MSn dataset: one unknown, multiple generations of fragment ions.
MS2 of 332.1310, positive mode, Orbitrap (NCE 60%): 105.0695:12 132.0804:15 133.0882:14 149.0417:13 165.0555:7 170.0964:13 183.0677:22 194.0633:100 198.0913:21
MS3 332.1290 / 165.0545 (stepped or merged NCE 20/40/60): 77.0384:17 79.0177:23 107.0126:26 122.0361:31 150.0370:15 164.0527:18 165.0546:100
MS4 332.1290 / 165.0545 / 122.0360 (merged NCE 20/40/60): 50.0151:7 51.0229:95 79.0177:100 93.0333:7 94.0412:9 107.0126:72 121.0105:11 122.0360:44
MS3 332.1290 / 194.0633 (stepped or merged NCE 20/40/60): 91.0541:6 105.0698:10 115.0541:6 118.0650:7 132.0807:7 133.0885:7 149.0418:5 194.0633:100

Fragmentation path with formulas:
C18H22NO3S+, minus C9H13NS gives C9H9O3+, minus C2H3O gives C7H6O2+
C18H22NO3S+, minus C8H10O2 gives C10H12NOS+
adduct	[M+H]+
formula	C18H21NO3S
smiles	COc1cccc(C(=O)c2c(N)sc3c2CCC(C)C3)c1OC
